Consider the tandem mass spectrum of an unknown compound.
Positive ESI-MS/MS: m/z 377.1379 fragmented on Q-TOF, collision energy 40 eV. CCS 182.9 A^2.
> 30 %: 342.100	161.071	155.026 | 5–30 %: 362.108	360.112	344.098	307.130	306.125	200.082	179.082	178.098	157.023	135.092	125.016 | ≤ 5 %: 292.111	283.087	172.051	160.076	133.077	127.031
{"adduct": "[M+H]+", "formula": "C18H21ClN4O3", "smiles": "COc1cccc(Cl)c1CC(=O)NCC1CCn2ncc(C(N)=O)c2C1"}
